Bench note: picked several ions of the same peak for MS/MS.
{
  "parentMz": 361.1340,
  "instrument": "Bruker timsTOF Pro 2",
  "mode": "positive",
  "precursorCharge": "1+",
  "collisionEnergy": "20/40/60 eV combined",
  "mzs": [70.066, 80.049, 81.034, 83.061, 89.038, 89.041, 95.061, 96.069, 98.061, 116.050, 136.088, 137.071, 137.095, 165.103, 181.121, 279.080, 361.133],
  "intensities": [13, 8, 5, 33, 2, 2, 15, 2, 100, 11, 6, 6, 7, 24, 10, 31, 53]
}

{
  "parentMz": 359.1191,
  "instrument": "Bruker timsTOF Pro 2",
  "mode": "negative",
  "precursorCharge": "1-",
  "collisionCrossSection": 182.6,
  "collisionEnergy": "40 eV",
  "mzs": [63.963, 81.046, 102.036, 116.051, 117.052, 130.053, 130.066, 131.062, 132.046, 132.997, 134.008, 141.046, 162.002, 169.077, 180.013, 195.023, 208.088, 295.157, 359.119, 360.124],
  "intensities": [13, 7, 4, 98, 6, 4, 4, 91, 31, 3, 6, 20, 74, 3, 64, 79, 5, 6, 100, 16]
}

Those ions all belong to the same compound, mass 360.1267 from 361.1340 as [M+H]+, 360.1264 from 359.1191 as [M-H]-.
Q: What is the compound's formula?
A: C17H20N4O3S
Q: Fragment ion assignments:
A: from the [M+H]+ precursor, 279.080 C13H15N2O3S+, 165.103 C9H13N2O+, 98.061 C5H8NO+, 95.061 C5H7N2+, 83.061 C4H7N2+
Q: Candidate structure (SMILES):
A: Cc1ccc(C#N)cc1S(=O)(=O)NC1CCCOC1c1cnn(C)c1
